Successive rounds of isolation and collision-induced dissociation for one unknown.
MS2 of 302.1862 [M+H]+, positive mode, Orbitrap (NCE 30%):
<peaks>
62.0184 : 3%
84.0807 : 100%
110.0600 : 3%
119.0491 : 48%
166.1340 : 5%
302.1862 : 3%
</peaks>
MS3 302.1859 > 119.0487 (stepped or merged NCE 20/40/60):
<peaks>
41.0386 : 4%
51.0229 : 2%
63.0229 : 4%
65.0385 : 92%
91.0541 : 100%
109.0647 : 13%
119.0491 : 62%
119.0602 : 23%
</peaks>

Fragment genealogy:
C17H24N3O2+ -(C9H17N3O)-> C8H7O+
{"formula": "C17H23N3O2", "smiles": "Cc1ccc(C(=O)N2CCN(C(=O)CN3CCCC3)C2)cc1"}
